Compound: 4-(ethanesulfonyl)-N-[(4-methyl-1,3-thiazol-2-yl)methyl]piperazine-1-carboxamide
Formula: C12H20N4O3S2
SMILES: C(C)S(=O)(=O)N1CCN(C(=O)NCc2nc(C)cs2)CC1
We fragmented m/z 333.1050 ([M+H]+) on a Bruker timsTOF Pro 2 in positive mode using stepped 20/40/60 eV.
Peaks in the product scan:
high [>30%]: 112.0228,155.0281,179.0856
mid [5-30%]: 85.0113,85.0776,86.0844,179.0951,333.1025
low [<5%]: 175.0248,205.0650
CCS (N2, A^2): 163.9
